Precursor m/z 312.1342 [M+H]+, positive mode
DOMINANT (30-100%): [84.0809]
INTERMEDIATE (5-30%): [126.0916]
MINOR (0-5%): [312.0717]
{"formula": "C17H17N3O3", "precursor_ion": "C17H18N3O3+", "groups": "amide; benzene ring; pyrrolidine; furan", "smiles": "O=C(C)N1CCC(C)(c2nc(-c3cc4ccccc4o3)no2)C1", "instrument": "Orbitrap ID-X", "collision_energy": "30% (normalized)"}
